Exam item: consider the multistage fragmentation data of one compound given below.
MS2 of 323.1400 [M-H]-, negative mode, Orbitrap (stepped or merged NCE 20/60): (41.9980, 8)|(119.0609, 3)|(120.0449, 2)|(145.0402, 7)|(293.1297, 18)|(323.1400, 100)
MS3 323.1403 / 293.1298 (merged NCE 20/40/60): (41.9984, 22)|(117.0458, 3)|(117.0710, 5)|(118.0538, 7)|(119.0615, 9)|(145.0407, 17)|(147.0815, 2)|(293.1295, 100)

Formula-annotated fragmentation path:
C19H19N2O3-, minus CH2O gives C18H17N2O2-
Anyone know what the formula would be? C19H20N2O3
Which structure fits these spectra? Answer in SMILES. O=C(Nc1cnc2c(c1)COCC2)c1cccc(C2CCOC2)c1
